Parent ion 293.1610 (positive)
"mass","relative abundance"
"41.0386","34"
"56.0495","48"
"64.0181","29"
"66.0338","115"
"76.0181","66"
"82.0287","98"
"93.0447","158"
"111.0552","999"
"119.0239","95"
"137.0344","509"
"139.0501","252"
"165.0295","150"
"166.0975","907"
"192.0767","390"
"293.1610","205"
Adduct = [M+H]+
Formula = C14H20N4O3
Fragments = 192.0767 C9H10N3O2+; 166.0975 C8H12N3O+; 111.0552 C5H7N2O+; 93.0447 C5H5N2+; 66.0338 C4H4N+
Smiles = C1OCCC1(C)NC(=O)Nc1ccnc(C(=O)N(C)C)c1
Instrument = Orbitrap ID-X, MSn scans merged into one pseudo-MS2
Collision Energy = merged NCE 20/30/40/60
